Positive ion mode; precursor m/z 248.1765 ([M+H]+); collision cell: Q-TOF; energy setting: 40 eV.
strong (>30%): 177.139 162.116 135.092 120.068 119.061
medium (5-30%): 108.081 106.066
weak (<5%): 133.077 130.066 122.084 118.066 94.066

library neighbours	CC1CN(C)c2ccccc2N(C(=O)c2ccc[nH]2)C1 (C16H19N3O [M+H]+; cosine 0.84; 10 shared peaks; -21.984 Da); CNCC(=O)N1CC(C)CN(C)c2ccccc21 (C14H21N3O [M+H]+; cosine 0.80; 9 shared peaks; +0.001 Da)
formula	C14H21N3O
fragments	177.139 C11H17N2+, 162.116 C10H14N2+, 135.092 C8H11N2+, 133.077 C8H9N2+, 120.068 C7H8N2+, 119.061 C7H7N2+, 108.081 C7H10N+, 106.066 C7H8N+
rdbe	6
smiles	CC1CN(C)c2ccccc2N(C(=O)C(C)N)C1
